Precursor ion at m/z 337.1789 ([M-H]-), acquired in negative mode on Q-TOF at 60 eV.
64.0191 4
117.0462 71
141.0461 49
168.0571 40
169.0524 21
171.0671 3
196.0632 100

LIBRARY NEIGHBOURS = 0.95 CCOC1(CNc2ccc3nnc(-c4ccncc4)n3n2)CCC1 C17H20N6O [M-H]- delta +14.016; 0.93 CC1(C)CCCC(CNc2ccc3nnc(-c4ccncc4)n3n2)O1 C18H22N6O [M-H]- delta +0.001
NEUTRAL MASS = 338.1855
CANDIDATE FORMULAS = C15H31O6P (+1.0 ppm), C10H24ClFN10 (+1.1 ppm), C18H22N6O (+2.0 ppm), C16H27N4O2P (-2.9 ppm), C16H32Cl2N2O (-8.8 ppm); 36 CHNOPSFCl formulas within 10 ppm
FORMULA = C18H22N6O
PRECURSOR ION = C18H21N6O-
FRAGMENTS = 196.0632 C10H6N5-
GROUPS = pyridine
NAME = N-[(1-ethoxycyclopentyl)methyl]-3-(pyridin-4-yl)-[1,2,4]triazolo[4,3-b]pyridazin-6-amine
SMILES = CCOC1(CNc2ccc3nnc(-c4ccncc4)n3n2)CCCC1
